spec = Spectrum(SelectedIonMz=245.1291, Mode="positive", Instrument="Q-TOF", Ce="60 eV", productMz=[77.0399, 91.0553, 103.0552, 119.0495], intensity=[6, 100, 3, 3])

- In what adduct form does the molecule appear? [M+H]+
- Formula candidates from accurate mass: C9H19F3N2S (-1.1 ppm), C14H16N2O2 (+2.6 ppm), C12H21O3P (-4.1 ppm), C9H16F4N2O (+8.0 ppm); 12 CHNOPSFCl formulas within 10 ppm
- Neutral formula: C14H16N2O2
- In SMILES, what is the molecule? CC(CC#N)N(C)C(=O)C1Cc2ccccc2O1
